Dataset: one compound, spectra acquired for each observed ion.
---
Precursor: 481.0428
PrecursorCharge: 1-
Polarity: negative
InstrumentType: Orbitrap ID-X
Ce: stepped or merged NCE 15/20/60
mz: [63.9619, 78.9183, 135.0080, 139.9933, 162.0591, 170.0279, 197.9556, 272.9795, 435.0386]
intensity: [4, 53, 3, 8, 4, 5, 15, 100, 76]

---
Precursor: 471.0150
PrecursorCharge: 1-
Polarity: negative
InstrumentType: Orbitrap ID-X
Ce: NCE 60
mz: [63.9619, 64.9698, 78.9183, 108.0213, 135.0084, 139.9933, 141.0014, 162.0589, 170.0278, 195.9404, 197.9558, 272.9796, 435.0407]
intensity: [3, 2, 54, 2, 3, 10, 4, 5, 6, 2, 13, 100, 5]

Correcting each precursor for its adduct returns 436.0446 from 481.0428 as [M+HCOO]-, 436.0456 from 471.0150 as [M+Cl]-.
{"formula": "C19H21BrN2O3S", "fragments": "from the [M+HCOO]- precursor, 435.0386 C19H20BrN2O3S-; 197.9556 C7H5BrNO-; 170.0279 C7H8NO2S-; 139.9933 C6H4O2S-; 78.9183 Br-", "smiles": "c1ccc(Br)cc1NC(=O)c1ccc(S(=O)(=O)N(C)C2CCCC2)cc1"}
